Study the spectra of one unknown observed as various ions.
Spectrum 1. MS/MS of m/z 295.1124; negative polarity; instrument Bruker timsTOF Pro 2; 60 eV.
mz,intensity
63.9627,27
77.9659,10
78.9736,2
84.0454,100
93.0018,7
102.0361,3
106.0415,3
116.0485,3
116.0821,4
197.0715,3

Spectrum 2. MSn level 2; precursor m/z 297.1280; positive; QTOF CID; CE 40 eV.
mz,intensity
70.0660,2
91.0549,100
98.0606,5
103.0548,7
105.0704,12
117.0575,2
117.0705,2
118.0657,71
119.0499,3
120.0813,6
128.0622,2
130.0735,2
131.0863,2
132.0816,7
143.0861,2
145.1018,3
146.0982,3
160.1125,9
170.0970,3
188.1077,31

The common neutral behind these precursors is 296.1197 from 295.1124 as [M-H]-, 296.1207 from 297.1280 as [M+H]+.
{"formula": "C14H20N2O3S", "fragments": "from the [M-H]- precursor, 93.0018 C2H5O2S-; 84.0454 C4H6NO-; 77.9659 NO2S-; 63.9627 O2S-", "smiles": "CCS(=O)(=O)NCc1ccc(CN2CCCC2=O)cc1"}
